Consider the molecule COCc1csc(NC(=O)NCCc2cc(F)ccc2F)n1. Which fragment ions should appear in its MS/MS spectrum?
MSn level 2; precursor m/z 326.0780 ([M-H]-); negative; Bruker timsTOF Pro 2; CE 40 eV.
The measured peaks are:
83.992 275
95.025 183
97.996 29
111.003 999
113.018 70
128.006 25
143.029 265
CCS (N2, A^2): 177.1
